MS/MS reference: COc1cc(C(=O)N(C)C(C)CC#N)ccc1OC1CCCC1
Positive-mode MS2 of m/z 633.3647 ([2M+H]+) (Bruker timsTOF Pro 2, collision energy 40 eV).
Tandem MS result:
abundant (>30%)	317.186 [C18H25N2O3+]
less abundant (5-30%)	249.123 [C13H17N2O3+]; 125.071 [C6H9N2O+]; 219.101 [C13H15O3+]; 151.039 [C8H7O3+]
low abundance (<5%)	182.082 [C9H12NO3+]; 249.129; 250.144 [C14H20NO3+]
Ion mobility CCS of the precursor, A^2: 254.1
